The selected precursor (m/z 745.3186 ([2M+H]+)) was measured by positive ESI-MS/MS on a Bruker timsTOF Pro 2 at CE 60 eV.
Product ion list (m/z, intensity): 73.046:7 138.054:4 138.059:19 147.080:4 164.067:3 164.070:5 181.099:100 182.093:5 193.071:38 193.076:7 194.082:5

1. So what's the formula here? C17H20N6O4
2. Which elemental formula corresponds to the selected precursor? C34H41N12O8+
3. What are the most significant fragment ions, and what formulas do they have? 181.099 C9H13N2O2+; 164.070 C9H10NO2+
4. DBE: 11
5. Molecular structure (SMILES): Cn1c(=O)c2[nH]c(CN3CCN(C(=O)c4ccco4)CC3)nc2n(C)c1=O
